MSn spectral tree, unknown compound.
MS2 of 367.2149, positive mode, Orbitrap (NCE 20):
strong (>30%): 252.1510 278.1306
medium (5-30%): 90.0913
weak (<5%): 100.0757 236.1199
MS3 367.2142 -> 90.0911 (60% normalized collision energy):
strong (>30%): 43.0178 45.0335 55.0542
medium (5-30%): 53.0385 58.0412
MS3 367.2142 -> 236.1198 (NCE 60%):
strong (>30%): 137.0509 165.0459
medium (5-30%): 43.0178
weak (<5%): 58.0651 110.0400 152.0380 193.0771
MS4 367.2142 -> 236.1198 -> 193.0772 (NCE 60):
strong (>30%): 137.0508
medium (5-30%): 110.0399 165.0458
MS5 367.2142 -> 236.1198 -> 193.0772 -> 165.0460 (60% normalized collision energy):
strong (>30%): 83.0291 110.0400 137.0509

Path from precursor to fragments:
C18H28FN4O3+ -(C14H16FN3O2)-> C4H12NO+
C18H28FN4O3+ -(C6H13NO2)-> C12H15FN3O+ -(C2H5N)-> C10H10FN2O+ -(C2H4)-> C8H6FN2O+
Anyone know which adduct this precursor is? [M+H]+. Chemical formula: C18H27FN4O3. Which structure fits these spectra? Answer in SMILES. CC(=O)N1CCCN(c2ccc(F)cc2NC(=O)NC(C)(C)CO)CC1.
